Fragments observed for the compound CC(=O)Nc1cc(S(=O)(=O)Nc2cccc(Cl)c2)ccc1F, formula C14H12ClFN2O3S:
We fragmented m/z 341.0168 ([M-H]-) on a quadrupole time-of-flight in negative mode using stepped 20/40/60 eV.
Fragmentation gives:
TALL (30-100%): [341.0176 [C14H11ClFN2O3S-], 321.0119 [C14H10ClN2O3S-], 131.0378]
MEDIUM (5-30%): [126.0118 [C6H5ClN-], 194.9997, 125.0042]
SHORT (0-5%): [91.0192, 257.0486, 109.0335, 151.0440]
Ion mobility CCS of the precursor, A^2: 170.8
